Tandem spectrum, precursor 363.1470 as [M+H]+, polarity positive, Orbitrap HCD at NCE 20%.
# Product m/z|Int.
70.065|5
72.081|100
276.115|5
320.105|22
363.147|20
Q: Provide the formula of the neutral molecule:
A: C17H19FN4O4
Q: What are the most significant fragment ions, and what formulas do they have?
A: 320.105 C15H15FN3O4+, 276.115 C14H15FN3O2+, 72.081 C4H10N+
Q: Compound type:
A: Quinoline carboxylic acids
Q: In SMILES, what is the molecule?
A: C1CN(C)CCN1c1c(F)cc2c(=O)c(C(=O)O)cn3c2c1OCN3C
Q: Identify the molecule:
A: Marbofloxacin
